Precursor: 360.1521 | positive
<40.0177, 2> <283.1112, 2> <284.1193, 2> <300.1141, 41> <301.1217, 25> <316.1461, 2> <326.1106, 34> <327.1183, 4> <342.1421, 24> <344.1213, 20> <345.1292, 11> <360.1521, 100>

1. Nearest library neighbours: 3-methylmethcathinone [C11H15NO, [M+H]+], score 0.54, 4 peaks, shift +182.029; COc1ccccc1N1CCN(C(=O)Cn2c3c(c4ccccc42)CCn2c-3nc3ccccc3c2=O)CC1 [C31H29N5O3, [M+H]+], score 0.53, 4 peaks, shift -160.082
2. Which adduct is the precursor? [M+H]+
3. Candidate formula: C20H18BN3O3
4. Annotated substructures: methoxy, benzene ring, pyridine, pyrazole
5. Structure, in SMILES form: COc1c(B(O)O)cccc1-c1nc2ccc3[nH]ncc3c2c2c1CCC2
6. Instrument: Orbitrap ID-X
7. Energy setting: NCE 20/45/60 merged
